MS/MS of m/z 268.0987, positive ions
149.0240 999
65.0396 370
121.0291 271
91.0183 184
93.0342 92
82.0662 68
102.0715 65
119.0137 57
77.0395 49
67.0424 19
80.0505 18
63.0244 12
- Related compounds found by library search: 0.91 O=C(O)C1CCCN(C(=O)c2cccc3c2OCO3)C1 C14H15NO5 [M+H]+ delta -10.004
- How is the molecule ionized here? [M+H]+
- Formulas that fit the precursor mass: C8H18ClN5OS (-2.4 ppm), C13H14FNO4 (+2.8 ppm), C11H16F3NOS (+3.6 ppm), C8H17N3O5S (+9.5 ppm); 20 CHNOPSFCl formulas within 10 ppm
- From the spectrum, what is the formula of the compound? C13H14FNO4
- What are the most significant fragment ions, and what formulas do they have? 102.0715 C5H9FN+; 91.0183 C6H3O+; 82.0662 C5H8N+
- Any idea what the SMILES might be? O=C(c1cccc2c1OCO2)N1CC(F)CC1CO
- Which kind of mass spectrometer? Bruker timsTOF Pro 2
- CE: 60 eV
- Collision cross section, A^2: 155.9
